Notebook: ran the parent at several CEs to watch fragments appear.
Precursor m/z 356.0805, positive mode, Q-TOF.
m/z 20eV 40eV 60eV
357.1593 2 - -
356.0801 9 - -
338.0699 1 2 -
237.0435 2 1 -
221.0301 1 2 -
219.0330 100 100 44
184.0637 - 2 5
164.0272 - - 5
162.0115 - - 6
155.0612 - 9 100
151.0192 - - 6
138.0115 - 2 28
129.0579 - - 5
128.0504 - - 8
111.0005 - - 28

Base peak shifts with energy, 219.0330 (C11H8ClN2O+) first, then 155.0612 (C10H7N2+) at the top of the ramp.
Question: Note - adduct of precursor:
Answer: [M+H]+
Question: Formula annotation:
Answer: C18H14ClN3O3
Question: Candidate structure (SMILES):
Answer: Cc1cn(-c2ccccc2Cl)nc1C(=O)Nc1ccc2c(c1)OCO2
